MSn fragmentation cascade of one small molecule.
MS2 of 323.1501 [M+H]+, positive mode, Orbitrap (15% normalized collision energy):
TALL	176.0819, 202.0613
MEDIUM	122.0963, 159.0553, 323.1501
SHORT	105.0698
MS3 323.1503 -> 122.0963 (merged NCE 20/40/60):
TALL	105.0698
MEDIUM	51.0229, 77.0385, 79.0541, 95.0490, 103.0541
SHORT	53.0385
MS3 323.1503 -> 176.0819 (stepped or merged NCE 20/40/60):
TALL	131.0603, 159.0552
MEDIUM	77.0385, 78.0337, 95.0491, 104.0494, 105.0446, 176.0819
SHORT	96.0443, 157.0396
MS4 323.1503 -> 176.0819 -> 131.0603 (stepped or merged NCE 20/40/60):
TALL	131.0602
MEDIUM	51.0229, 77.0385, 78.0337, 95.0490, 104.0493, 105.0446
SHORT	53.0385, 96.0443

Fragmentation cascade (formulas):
C18H19N4O2+ -(C10H7N3O2)-> C8H12N+
C18H19N4O2+ -(C9H9NO)-> C9H10N3O+ -(CH3NO)-> C8H7N2+
Formula:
C18H18N4O2
Structure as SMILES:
n1ccnc(-c2ccoc2)c1CNC(=O)NCCc1ccccc1
